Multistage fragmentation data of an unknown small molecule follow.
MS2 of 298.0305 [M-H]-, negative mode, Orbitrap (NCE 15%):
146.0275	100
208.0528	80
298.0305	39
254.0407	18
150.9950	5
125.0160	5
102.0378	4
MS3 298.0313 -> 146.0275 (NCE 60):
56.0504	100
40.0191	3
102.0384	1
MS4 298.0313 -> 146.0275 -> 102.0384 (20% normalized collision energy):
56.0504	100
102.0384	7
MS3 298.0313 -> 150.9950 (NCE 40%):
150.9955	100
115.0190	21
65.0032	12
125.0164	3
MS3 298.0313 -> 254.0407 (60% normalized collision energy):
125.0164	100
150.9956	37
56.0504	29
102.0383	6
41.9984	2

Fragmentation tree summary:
C13H13ClNO3S- -(C8H5ClO)-> C5H8NO2S- -(CO2)-> C4H8NS-
C13H13ClNO3S- -(C5H9NO2S)-> C8H4ClO-
C13H13ClNO3S- -(CO2)-> C12H13ClNOS-
Formula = C13H14ClNO3S
Smiles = O=C(Cc1ccc(Cl)cc1)NC1(C(=O)O)CCSC1
